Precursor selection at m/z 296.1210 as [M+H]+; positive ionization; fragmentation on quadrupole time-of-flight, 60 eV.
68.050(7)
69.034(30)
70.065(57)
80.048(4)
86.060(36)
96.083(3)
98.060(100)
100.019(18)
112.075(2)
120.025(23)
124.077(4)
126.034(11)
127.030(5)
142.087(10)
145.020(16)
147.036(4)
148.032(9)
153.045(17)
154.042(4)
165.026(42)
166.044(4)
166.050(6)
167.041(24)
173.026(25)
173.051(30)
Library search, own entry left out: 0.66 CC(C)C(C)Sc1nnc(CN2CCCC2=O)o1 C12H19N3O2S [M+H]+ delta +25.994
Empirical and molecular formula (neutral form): C14H15F2N3O2
Major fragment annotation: 165.026 C8H3F2N2+; 98.060 C5H8NO+; 86.060 C4H8NO+; 70.065 C4H8N+; 69.034 C4H5O+
Canonical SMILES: N#Cc1cc(F)c(NCC(O)CN2CCCC2=O)c(F)c1
